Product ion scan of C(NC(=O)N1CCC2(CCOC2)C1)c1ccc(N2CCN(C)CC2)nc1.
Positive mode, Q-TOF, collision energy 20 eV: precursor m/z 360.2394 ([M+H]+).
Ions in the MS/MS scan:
strong (>30%): 178.1343 190.1344 360.2401
medium (5-30%): 176.0824 303.1824
weak (<5%): 233.1405
